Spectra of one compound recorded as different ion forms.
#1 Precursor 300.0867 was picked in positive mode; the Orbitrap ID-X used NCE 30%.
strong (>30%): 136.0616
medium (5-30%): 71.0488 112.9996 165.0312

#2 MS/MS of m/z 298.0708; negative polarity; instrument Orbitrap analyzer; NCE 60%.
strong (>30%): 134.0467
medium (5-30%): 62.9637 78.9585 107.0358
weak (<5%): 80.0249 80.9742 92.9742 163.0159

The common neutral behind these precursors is 299.0794 from 300.0867 as [M+H]+, 299.0781 from 298.0708 as [M-H]-.
FORMULA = C10H14N5O4P
FRAGMENTS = from the [M+H]+ precursor, 165.0312 C5H10O4P+, 136.0616 C5H6N5+, 112.9996 CH6O4P+, 71.0488 C4H7O+
CLASS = Imidazopyrimidines / Purines and purine derivatives
NAME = Besifovir
SMILES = Nc1ncc2ncn(CC3(OCP(=O)(O)O)CC3)c2n1
